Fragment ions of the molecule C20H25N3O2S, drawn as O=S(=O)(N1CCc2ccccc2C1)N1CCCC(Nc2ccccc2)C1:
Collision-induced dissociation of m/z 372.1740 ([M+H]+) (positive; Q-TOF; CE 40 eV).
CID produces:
82.0661 <16%> "C5H8N+" | 84.0817 <44%> "C5H10N+" | 91.0550 <13%> "C7H7+" | 106.0657 <24%> "C7H8N+" | 117.0600 <12%> | 130.0656 <20%> "C9H8N+" | 132.0814 <100%> "C9H10N+" | 134.0971 <23%> "C9H12N+" | 146.0971 <79%> "C10H12N+" | 148.0435 <26%> "C5H10NO2S+" | 225.0700 <25%> | 279.1171 <38%> "C14H19N2O2S+".
Collision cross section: 187.1
